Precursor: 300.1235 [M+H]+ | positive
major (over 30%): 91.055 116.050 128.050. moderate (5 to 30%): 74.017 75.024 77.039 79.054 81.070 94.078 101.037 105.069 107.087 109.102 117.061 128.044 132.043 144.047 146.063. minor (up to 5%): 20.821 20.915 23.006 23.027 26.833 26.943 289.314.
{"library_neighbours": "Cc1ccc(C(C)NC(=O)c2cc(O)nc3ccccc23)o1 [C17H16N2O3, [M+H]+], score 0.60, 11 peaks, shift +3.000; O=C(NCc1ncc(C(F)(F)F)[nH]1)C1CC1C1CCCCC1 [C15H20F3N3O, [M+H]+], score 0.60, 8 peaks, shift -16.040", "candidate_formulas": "C12H20F3NO2S (-1.5 ppm), C17H17NO4 (+1.6 ppm), C12H17F4NO3 (+5.9 ppm), C10H22NO7P (+9.5 ppm); 34 CHNOPSFCl formulas within 10 ppm", "formula": "C17H17NO4", "rdbe": "10", "smiles": "c1cc(C(=O)O)ccc1N1C(=O)C2CC(C)=CC(C)C2C1=O", "instrument": "Bruker timsTOF Pro 2", "collision_energy": "60 eV", "ccs": "170.0"}
